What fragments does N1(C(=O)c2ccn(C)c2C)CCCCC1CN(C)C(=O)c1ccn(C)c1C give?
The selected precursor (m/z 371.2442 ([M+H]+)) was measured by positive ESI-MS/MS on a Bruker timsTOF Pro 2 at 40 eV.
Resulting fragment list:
122.061	100
219.150	14
232.182	26
